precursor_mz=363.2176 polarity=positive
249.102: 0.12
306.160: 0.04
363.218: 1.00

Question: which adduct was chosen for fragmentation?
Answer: [M+H]+
Question: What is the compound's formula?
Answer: C22H26N4O
Question: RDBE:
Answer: 12
Question: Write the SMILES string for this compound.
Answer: CCc1ccc(-c2cn3cc(C(=O)N4CCCN(C)CC4)ccc3n2)cc1
Question: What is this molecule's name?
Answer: 1-[2-(4-ETHYLPHENYL)IMIDAZO[1,2-A]PYRIDINE-6-CARBONYL]-4-METHYL-1,4-DIAZEPANE
Question: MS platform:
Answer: Orbitrap ID-X
Question: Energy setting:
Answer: 20% (normalized)
